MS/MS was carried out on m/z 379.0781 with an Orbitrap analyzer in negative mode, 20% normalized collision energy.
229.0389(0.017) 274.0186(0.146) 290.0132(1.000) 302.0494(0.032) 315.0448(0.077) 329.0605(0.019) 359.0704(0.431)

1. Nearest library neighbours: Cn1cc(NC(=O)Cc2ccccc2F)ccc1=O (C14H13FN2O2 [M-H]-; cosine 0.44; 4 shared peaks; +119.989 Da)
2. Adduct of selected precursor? [M-H]-
3. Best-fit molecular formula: C18H13FN6OS
4. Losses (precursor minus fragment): FH (hydrogen fluoride) to 359.0704
5. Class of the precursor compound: Organoheterocyclic compounds > Thiophenes > Aminothiophenes
6. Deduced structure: N#Cc1ccc(-c2c(-c3ncn[nH]3)sc(N3CCOCC3)c2C#N)c(F)c1
